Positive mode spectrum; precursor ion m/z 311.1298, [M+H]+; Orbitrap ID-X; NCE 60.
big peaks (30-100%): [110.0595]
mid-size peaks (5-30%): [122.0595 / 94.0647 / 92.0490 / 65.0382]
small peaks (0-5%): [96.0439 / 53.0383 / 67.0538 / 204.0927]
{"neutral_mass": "310.1230", "precursor_ion": "C17H16FN4O+", "fragments": "122.0595 C7H8NO+; 110.0595 C6H8NO+; 94.0647 C6H8N+; 92.0490 C6H6N+", "formula": "C17H15FN4O", "rdbe": "12", "groups": "methoxy, benzene ring, pyridine, pyrimidine, aryl fluoride", "smiles": "c1cccc(-c2ncnc(NCc3cccnc3OC)c2F)c1", "name": "5-Fluoro-N-[(2-methoxypyridin-3-yl)methyl]-6-phenylpyrimidin-4-amine"}
